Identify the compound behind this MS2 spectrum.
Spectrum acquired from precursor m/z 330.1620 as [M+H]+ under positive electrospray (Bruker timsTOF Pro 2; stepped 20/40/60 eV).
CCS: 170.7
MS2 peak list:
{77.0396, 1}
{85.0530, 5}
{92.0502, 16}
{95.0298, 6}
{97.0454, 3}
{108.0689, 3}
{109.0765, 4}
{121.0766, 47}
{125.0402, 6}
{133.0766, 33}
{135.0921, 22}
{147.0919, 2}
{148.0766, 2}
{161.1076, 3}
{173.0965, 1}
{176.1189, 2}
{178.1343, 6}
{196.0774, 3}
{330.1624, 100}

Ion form [M+H]+; neutral M computed as 330.1620 - 1.0073 = 329.1547.
Only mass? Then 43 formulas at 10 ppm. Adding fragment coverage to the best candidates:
C15H21F2N3O3 -1.1 ppm, 100%
C18H20FN3O2 +2.3 ppm, 100%
C11H17F2N9O +7.0 ppm, 100%
On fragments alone C18H20FN3O2 and C15H21F2N3O3 are a draw. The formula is C18H20FN3O2 (+2.3 ppm, RDBE 10).
So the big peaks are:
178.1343 C10H16N3+, loss of C8H5FO2
135.0921 C8H11N2+, loss of C10H10FNO2
133.0766 C8H9N2+, loss of C10H12FNO2
121.0766 C7H9N2+, loss of C11H12FNO2
95.0298 C6H4F+, loss of C12H17N3O2
We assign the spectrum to 2-(4-fluorophenoxy)-1-[4-(6-methylpyridin-2-yl)piperazin-1-yl]ethan-1-one, formula C18H20FN3O2, SMILES Cc1cccc(N2CCN(C(=O)COc3ccc(F)cc3)CC2)n1.
